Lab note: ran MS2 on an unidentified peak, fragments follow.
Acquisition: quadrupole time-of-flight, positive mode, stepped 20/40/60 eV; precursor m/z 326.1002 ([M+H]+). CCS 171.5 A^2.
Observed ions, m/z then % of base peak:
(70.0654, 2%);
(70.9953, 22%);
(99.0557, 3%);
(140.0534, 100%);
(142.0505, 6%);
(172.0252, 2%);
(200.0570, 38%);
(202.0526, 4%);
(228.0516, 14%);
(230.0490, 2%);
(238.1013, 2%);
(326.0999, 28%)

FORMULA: C14H19N3O2S2
SMILES: Cc1cc(NC(=O)C(C)SCc2csc(C(C)C)n2)on1
NAME: N-(3-methyl-1,2-oxazol-5-yl)-2-({[2-(propan-2-yl)-1,3-thiazol-4-yl]methyl}sulfanyl)propanamide
